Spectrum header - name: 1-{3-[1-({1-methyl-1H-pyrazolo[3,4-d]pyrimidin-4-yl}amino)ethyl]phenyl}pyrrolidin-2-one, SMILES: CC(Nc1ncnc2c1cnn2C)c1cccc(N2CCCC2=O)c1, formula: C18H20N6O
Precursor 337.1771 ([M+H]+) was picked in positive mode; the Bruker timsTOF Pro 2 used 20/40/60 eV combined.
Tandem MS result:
+++ (above 30% of base peak): 150.078 [C6H8N5+] 188.108 [C12H14NO+] 337.178 [C18H21N6O+]
++ (5-30%): 132.081 [C9H10N+] 133.051 [C6H5N4+] 170.097 [C12H12N+]
+ (below 5%): 118.066 [C8H8N+] 120.081 [C8H10N+] 130.066 [C9H8N+] 144.082 [C10H10N+] 145.089 [C10H11N+] 160.113 [C11H14N+]
Collision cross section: 179.6
